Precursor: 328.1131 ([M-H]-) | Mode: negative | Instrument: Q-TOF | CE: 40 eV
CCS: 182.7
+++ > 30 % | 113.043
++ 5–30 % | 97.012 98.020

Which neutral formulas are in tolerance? C9H21ClFN7OS (+0.9 ppm), C11H25Cl2N5S (-1.2 ppm), C17H19N3O2S (+1.8 ppm), C12H25FNO4PS (-6.7 ppm); 54 CHNOPSFCl formulas within 10 ppm. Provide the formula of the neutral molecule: C17H19N3O2S. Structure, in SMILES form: CC(NC(=O)c1snnc1C(C)(C)C)c1cc2ccccc2o1.
